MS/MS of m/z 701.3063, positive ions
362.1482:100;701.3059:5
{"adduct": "[2M+Na]+", "formula": "C19H21N3O3", "fragments": "362.1482 C19H21N3NaO3+", "instrument": "Bruker timsTOF Pro 2", "collision_energy": "20 eV", "ccs": "284.0"}
